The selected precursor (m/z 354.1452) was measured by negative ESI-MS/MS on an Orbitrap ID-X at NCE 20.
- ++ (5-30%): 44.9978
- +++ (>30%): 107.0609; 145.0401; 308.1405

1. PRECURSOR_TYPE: [M+HCOO]-
2. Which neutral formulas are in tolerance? C10H23N5O4S (-0.3 ppm), C18H19N3O2 (-2.4 ppm), C11H24FN5S2 (+4.1 ppm); 13 CHNOPSFCl formulas within 5 ppm
3. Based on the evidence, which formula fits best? C18H19N3O2
4. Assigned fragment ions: 308.1405 C18H18N3O2-; 145.0401 C8H5N2O-; 107.0609 C6H7N2-
5. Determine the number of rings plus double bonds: 11
6. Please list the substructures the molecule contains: amide; lactam; aniline nitrogen; benzene ring
7. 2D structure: O=C(CC1Nc2ccccc2NC1=O)NCCc1ccccc1
